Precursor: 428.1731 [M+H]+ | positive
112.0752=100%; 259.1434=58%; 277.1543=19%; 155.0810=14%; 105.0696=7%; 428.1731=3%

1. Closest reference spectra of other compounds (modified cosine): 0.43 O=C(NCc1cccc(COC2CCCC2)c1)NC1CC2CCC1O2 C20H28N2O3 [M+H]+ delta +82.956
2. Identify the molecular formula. C23H26ClN3O3
3. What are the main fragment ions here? 259.1434 C15H19N2O2+; 155.0810 C7H11N2O2+; 112.0752 C6H10NO+
4. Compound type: Benzoxazines
5. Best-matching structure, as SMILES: CC(NC(=O)C1CCN(C(=O)N2CCOc3ccc(Cl)cc32)CC1)c1ccccc1
6. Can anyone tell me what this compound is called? 1-(6-CHLORO-3,4-DIHYDRO-2H-1,4-BENZOXAZINE-4-CARBONYL)-N-(1-PHENYLETHYL)PIPERIDINE-4-CARBOXAMIDE
7. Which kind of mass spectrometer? Orbitrap ID-X
8. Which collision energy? NCE 15%
